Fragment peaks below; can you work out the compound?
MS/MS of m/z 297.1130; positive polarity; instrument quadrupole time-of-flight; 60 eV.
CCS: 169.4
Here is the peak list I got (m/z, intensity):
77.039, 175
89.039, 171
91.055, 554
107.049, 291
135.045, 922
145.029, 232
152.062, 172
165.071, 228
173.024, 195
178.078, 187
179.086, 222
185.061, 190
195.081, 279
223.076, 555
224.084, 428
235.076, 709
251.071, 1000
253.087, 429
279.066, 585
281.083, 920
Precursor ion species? [M+H]+
Neutral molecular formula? C18H16O4
Q: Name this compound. 2-(3,4-dimethoxyphenyl)-6-methyl-4H-chromen-4-one
Structural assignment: c1c(C)ccc2oc(-c3ccc(OC)c(OC)c3)cc(=O)c12
